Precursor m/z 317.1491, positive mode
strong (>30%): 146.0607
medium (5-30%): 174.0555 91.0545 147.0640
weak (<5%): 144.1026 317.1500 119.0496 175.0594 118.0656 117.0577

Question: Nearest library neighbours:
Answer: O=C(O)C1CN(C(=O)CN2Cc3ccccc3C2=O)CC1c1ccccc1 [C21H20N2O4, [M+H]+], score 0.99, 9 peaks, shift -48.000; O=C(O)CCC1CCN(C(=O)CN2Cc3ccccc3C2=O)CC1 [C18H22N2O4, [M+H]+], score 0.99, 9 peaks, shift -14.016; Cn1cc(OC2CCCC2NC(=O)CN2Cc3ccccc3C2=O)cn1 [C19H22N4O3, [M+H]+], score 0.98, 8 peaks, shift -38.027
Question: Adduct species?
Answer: [M+H]+
Question: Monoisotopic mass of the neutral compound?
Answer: 316.1423
Question: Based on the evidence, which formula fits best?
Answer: C17H20N2O4
Question: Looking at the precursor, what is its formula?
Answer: C17H21N2O4+
Question: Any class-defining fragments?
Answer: 91.0545 = benzyl/tropylium
Question: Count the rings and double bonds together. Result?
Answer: 9
Question: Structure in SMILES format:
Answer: C(=O)(CN1Cc2ccccc2C1=O)N1CCC(CC(=O)O)CC1
Question: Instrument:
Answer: Bruker timsTOF Pro 2
Question: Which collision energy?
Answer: 20/40/60 eV combined
Question: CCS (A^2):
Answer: 176.3
